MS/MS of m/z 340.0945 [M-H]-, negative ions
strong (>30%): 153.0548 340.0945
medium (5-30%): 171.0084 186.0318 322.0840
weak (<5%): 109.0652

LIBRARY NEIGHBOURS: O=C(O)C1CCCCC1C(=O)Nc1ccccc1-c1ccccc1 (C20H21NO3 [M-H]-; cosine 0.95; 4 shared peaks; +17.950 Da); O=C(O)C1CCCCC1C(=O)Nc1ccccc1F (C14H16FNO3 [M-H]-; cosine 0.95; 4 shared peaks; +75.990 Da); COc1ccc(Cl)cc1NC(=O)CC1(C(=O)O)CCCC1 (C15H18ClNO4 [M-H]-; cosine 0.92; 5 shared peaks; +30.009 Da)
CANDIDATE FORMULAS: C10H20F5N3S2 (-0.3 ppm), C13H22F2NO3PS (-2.4 ppm), C16H20ClNO5 (-3.6 ppm), C12H16ClF4N5 (-3.7 ppm), C15H20FN3OS2 (-4.1 ppm); 37 CHNOPSFCl formulas within 5 ppm
FORMULA: C16H20ClNO5
PRECURSOR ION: C16H19ClNO5-
SMILES: Clc1cc(OC)c(NC(=O)C2CCCCC2C(=O)O)cc1OC
INSTRUMENT: Orbitrap ID-X
COLLISION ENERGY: 20% (normalized)
